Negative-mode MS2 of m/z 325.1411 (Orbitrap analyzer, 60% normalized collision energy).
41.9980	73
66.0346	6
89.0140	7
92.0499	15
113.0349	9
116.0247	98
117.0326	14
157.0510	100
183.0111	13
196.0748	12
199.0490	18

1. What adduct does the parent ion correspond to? [M-H]-
2. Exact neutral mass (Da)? 326.1491
3. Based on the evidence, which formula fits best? C16H18N6O2
4. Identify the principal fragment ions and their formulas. 157.0510 C8H5N4-, 116.0247 C6H2N3-, 41.9980 CNO-
5. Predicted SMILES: n1nc2cc(-c3nc(C4CC4)no3)ccn2c1CC(=O)NC(C)C
6. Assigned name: 2-[7-(3-CYCLOPROPYL-1,2,4-OXADIAZOL-5-YL)-[1,2,4]TRIAZOLO[4,3-A]PYRIDIN-3-YL]-N-(PROPAN-2-YL)ACETAMIDE
